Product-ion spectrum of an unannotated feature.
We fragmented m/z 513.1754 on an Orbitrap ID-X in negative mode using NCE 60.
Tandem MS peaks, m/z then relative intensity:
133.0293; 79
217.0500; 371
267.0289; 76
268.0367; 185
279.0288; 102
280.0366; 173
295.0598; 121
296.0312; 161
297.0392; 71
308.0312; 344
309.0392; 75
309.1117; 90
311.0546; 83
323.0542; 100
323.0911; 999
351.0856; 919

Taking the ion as [M-H]-, the neutral mass is 513.1754 + 1.0073 = 514.1827 Da.
The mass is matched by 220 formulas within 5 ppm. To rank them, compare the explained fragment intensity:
C26H25F3N4O4 -0.2 ppm, 100%
C24H22N10O4 +0.2 ppm, 100%
C27H30O10 -2.4 ppm, 100%
Parsimony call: C27H30O10 (-2.4 ppm, RDBE 13) beats C24H22N10O4, which covers the fragments equally but needs more heteroatom kinds.
Main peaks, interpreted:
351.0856 C20H15O6-, loss of C7H14O4
323.0911 C19H15O5-, loss of C8H14O5
308.0312 C17H8O6-, loss of C10H21O4
296.0312 C16H8O6-, loss of C11H21O4
295.0598 C17H11O5-, loss of C10H18O5
280.0366 C16H8O5-, loss of C11H21O5
268.0367 C15H8O5-, loss of C12H21O5
Substructures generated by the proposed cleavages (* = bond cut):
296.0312 *Oc1c(-c2ccc(OC)cc2)oc2c(*)c(O)cc(O)c2c1=O
295.0598 *Cc1c(O)cc(O)c2c(=O)c(*)c(-c3ccc(OC)cc3)oc12
280.0366 *c1c(-c2ccc(OC)cc2)oc2c(*)c(O)cc(O)c2c1=O
The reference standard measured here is Baohuoside I, C27H30O10, COc1ccc(-c2oc3c(CC=C(C)C)c(O)cc(O)c3c(=O)c2OC2OC(C)C(O)C(O)C2O)cc1.
What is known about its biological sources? Epimedium sagittatum, Epimedium pubescens, Epimedium acuminatum, Epimedium sempervirens and 7 more
